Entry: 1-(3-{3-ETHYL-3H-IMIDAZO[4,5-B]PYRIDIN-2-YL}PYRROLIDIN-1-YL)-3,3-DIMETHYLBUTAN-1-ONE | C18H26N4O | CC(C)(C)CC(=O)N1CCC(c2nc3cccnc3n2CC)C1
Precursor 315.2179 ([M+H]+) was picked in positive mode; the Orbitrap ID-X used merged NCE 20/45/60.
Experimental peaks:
57.0699 25 C4H9+
70.0651 8 C4H8N+
71.0854 5 C5H11+
99.0804 3 C6H11O+
120.0557 3 C6H6N3+
148.0871 12 C8H10N3+
158.0714 4 C9H8N3+
160.0870 22 C9H10N3+
186.1028 8 C11H12N3+
188.1184 31 C11H14N3+
217.1451 73 C12H17N4+
315.2180 100 C18H27N4O+
